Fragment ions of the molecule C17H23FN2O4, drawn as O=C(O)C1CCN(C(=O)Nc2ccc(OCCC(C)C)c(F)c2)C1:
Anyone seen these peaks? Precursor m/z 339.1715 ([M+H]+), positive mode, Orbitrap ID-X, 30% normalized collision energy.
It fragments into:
(70.0650, 0.170) [C4H8N+] (98.0600, 1.000) [C5H8NO+] (116.0706, 0.919) [C5H10NO2+] (142.0499, 0.058) [C6H8NO3+] (160.0605, 0.068) (278.1557, 0.059) [C16H21FNO2+] (339.1716, 0.032) [C17H24FN2O4+]
